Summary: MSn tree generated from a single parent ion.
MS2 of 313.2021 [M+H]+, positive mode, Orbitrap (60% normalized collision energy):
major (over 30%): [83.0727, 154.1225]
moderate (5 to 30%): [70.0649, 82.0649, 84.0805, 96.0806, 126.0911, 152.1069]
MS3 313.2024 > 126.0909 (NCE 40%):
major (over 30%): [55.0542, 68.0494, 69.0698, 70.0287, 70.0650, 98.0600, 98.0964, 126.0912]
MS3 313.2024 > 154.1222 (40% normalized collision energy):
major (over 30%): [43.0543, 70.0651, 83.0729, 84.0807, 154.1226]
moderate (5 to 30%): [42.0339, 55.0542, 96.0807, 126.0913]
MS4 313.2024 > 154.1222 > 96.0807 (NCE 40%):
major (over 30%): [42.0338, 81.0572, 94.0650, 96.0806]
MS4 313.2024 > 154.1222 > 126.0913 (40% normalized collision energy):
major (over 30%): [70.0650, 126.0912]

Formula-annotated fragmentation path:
C18H25N4O+ -(C11H13N3)-> C7H12NO+
C18H25N4O+ -(C9H9N3)-> C9H16NO+ -(C3H6O)-> C6H10N+
C18H25N4O+ -(C9H9N3)-> C9H16NO+ -(C2H4)-> C7H12NO+
- Based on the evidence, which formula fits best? C18H24N4O
- What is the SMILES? Cc1ccc2ncnc(NC3CCN(C4CCOC4)CC3)c2c1
- What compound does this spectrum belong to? 6-methyl-N-[1-(oxolan-3-yl)piperidin-4-yl]quinazolin-4-amine
